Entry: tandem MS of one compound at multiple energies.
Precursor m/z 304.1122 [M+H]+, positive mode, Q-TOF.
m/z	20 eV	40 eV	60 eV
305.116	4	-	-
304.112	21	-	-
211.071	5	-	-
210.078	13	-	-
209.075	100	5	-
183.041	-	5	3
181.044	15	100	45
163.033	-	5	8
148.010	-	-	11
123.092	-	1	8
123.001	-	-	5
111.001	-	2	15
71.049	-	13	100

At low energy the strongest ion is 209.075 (C10H13N2OS+), but at high energy 71.049 (C4H7O+) outgrows it.
Q: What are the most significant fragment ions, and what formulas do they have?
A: 209.075 C10H13N2OS+; 181.044 C8H9N2OS+; 148.010 C7H4N2S+; 71.049 C4H7O+
Q: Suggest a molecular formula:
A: C15H17N3O2S
Q: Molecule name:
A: N-ethyl-2-(oxolan-2-yl)-N-(pyridin-4-yl)-1,3-thiazole-4-carboxamide
Q: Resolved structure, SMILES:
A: CCN(C(=O)c1csc(C2CCCO2)n1)c1ccncc1
